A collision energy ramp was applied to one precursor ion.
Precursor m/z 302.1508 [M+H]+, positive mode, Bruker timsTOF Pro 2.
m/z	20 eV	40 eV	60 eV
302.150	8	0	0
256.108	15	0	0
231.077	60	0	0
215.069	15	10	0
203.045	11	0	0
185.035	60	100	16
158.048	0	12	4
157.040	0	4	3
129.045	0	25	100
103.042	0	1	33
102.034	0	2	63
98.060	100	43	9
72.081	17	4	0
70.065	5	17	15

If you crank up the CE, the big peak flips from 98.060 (C5H8NO+) to 129.045 (C8H5N2+).
Identify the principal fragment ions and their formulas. 256.108 C14H14N3O2+, 231.077 C12H11N2O3+, 203.045 C10H7N2O3+, 185.035 C10H5N2O2+, 158.048 C9H6N2O+, 129.045 C8H5N2+, 98.060 C5H8NO+, 72.081 C4H10N+
Give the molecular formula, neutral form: C16H19N3O3
Resolved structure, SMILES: C=CCN(C)C(=O)Nc1c(C(=O)OCC)[nH]c2ccccc12
